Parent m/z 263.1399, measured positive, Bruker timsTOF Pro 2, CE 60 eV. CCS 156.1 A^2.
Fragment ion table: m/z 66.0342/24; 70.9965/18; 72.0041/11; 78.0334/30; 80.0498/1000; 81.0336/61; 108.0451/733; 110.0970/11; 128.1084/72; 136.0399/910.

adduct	[M+H]+
neutral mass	262.1317
candidate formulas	C14H18N2O3 (+3.4 ppm), C12H15FN6 (-6.1 ppm), C14H18F4 (-7.0 ppm), C8H19N6O2P (+7.3 ppm), C9H18F4N2O2 (+8.3 ppm); 13 CHNOPSFCl formulas within 10 ppm
formula	C14H18N2O3
fragments	136.0399 C7H6NO2+, 128.1084 C7H14NO+, 108.0451 C6H6NO+, 81.0336 C5H5O+, 80.0498 C5H6N+, 78.0334 C5H4N+
smiles	Cc1ccc(C(=O)N2CCOC3CCCC32)c(=O)[nH]1
